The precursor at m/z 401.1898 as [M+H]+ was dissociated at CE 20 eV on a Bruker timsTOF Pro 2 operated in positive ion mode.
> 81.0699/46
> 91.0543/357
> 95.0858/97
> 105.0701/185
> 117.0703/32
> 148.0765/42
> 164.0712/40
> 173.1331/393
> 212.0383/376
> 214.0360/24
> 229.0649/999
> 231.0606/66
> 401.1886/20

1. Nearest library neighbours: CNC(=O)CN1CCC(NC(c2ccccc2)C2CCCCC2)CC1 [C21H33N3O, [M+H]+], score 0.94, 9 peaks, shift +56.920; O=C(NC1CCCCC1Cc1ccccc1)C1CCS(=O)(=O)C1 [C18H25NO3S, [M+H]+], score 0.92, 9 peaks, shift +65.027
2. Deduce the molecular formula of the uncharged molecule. C22H28N2O3S
3. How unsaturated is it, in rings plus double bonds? 10
4. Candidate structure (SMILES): CC(=O)NCc1ccc(S(=O)(=O)NCC2(c3ccccc3)CCCCC2)cc1
